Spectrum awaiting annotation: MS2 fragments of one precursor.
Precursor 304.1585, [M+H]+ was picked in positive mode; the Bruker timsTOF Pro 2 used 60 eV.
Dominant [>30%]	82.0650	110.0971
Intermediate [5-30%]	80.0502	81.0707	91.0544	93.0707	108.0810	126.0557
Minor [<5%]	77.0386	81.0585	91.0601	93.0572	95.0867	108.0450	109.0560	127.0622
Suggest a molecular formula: C14H25NO4S
Annotated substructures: carboxylic acid; sulfonamide; pyrrolidine
Candidate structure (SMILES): CC(C)(C)CCS(=O)(=O)N1CCC2(C(=O)O)CCCC12
